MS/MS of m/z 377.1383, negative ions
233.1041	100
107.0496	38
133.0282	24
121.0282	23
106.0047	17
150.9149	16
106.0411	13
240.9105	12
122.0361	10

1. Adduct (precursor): [M+Cl]-
2. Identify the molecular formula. C18H22N4O3
3. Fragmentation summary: 233.1041 C11H13N4O2-; 122.0361 C5H4N3O-; 107.0496 C7H7O-; 106.0411 C5H4N3-; 106.0047 C4N3O-
4. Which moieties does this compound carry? tertiary amine; nitrile; benzene ring; morpholine
5. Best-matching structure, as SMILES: Cc1ccccc1OCc1nc(C#N)c(NCCN2CCOCC2)o1
6. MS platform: Orbitrap ID-X, MSn scans merged into one pseudo-MS2
7. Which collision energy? merged NCE 15/20/40/60
